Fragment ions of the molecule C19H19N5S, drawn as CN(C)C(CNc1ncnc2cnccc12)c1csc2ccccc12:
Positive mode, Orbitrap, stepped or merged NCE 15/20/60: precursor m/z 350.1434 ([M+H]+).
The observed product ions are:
| m/z | rel. int. | ion |
|---|---|---|
| 115.054 | 170 |  |
| 143.073 | 22 |  |
| 147.026 | 30 | C9H7S+ |
| 149.042 | 28 | C9H9S+ |
| 159.026 | 145 | C10H7S+ |
| 171.067 | 41 | C9H7N4+ |
| 276.059 | 184 |  |
| 278.075 | 41 |  |
| 288.060 | 70 | C17H10N3S+ |
| 305.086 | 999 | C17H13N4S+ |
| 350.144 | 52 | C19H20N5S+ |
